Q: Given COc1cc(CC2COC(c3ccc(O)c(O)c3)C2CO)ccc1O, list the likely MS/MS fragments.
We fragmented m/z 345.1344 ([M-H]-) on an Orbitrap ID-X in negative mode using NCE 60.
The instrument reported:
109.029;119
123.045;56
131.071;43
159.045;395
160.053;140
161.061;1000
241.050;573
299.091;63
